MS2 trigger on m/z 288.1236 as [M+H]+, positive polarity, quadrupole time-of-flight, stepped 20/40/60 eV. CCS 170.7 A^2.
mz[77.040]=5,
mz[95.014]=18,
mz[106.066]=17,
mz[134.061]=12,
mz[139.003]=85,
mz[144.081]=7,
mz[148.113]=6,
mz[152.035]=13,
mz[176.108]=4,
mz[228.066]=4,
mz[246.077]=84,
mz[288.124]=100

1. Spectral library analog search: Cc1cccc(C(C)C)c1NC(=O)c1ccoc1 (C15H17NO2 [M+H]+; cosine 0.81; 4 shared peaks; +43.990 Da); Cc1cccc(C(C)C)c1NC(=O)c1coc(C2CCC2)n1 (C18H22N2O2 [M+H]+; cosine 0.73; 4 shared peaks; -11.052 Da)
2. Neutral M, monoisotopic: 287.1158
3. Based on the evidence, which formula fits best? C16H17NO4
4. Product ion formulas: 246.077 C13H12NO4+; 139.003 C6H3O4+; 95.014 C5H3O2+
5. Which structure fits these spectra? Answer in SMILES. CC(C)c1ccc(N(C)C(=O)c2ccc(C(=O)O)o2)cc1
